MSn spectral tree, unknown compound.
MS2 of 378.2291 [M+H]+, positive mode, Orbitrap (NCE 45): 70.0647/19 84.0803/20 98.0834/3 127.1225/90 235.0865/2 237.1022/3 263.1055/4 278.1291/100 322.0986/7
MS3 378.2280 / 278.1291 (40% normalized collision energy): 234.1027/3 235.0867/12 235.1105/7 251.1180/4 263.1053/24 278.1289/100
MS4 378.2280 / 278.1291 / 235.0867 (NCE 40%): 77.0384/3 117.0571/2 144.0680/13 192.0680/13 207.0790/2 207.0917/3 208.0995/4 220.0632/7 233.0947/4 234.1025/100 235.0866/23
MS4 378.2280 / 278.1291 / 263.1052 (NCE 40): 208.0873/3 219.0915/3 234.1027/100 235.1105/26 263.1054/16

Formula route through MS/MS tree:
C22H28N5O+, minus C5H12N2 gives C17H16N3O+, minus C2H5N gives C15H11N2O+
C22H28N5O+, minus C5H12N2 gives C17H16N3O+, minus CH3 gives C16H13N3O+
Q: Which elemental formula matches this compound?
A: C22H27N5O
Q: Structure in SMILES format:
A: n1c(-c2ccc(OC)cc2)nc2ccccc2c1NCCN1CCN(C)CC1
